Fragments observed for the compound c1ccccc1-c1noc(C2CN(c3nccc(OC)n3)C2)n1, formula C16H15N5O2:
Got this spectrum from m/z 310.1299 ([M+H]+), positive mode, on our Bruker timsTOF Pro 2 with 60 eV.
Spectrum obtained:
m/z (Th),I
109.0400,100
138.0666,24
69.0454,16
82.0293,13
77.0391,10
81.0452,10
106.0403,4
150.0668,4
94.0168,3
83.0245,3
79.0293,3
